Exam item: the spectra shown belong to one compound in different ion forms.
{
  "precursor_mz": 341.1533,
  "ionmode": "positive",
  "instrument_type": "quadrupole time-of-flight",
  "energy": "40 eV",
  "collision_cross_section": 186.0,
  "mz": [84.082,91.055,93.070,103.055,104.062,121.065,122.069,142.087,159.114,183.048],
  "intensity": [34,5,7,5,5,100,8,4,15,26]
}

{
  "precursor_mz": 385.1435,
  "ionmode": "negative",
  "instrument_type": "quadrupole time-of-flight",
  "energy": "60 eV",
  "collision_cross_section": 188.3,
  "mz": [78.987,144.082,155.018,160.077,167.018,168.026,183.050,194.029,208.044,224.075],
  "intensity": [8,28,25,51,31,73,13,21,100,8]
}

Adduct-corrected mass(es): 340.1460 from 341.1533 as [M+H]+, 340.1453 from 385.1435 as [M+HCOO]-.
formula: C16H24N2O4S
fragments: from the [M+HCOO]- precursor, 208.044 C10H10NO2S-, 168.026 C8H8O2S-, 167.018 C8H7O2S-, 155.018 C7H7O2S-, 144.082 C10H10N-
name: 2-hydroxy-N-{1-[1-(4-methanesulfonylphenyl)ethyl]piperidin-4-yl}acetamide
smiles: CC(c1ccc(S(C)(=O)=O)cc1)N1CCC(NC(=O)CO)CC1
